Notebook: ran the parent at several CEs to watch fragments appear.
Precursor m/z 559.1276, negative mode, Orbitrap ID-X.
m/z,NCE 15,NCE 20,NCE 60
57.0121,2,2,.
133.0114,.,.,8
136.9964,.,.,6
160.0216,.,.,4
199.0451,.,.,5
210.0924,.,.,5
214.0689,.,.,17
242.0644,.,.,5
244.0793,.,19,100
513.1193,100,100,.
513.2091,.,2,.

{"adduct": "[M+HCOO]-", "fragments": "513.1193 C25H20F3N4O3S-", "formula": "C25H21F3N4O3S", "smiles": "c1(C(F)(F)F)nc(-c2cccc(C(=O)NCC3(c4nc(-c5ccccc5)cs4)CCOCC3)c2)no1"}
